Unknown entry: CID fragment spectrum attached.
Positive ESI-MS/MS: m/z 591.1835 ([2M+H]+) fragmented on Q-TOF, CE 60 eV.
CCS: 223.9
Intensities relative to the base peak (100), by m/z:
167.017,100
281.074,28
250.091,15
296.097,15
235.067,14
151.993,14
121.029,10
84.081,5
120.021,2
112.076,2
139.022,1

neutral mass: 295.0878
fragments: 296.097 C14H18NO4S+; 250.091 C13H16NO2S+; 167.017 C8H7O2S+; 151.993 C7H4O2S+; 121.029 C7H5O2+; 84.081 C5H10N+
formula: C14H17NO4S
rdbe: 7
smiles: CS(=O)c1ccc(C(=O)N2CCC(C)(C(=O)O)C2)cc1
